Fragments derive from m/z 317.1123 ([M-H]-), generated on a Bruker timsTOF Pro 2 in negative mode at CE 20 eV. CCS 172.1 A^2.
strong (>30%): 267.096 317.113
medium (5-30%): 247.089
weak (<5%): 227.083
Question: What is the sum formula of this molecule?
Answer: C14H17F3N2O3
Question: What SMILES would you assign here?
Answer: C1CN(C(=O)c2c[nH]c(=O)cc2C)CCC1(CO)C(F)(F)F
